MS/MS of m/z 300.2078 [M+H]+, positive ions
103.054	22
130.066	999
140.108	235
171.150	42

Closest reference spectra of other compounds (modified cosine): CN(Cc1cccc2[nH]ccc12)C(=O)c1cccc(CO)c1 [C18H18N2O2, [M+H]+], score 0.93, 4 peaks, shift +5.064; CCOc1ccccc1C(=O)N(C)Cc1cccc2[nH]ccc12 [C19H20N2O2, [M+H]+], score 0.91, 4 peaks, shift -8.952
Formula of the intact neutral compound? C18H25N3O
Structure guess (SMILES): C1CC(C(=O)N(C)Cc2cc3ccccc3[nH]2)CC(C)N1C
MS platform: Bruker timsTOF Pro 2
CE: 40 eV
Collision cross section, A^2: 174.4
